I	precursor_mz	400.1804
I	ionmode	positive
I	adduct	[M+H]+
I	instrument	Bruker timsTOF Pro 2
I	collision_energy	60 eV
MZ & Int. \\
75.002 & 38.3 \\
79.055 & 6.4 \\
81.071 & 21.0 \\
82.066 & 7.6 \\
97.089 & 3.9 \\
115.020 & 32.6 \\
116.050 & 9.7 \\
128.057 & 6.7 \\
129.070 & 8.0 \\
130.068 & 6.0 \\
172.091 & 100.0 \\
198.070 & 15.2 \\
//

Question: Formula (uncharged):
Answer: C20H25N5O2S
Question: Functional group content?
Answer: nitrile, urea, benzene ring
Question: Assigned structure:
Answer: N(C(=O)Nc1nnc(CCC(C)C)s1)C1(c2ccc(C#N)cc2)CCOCC1
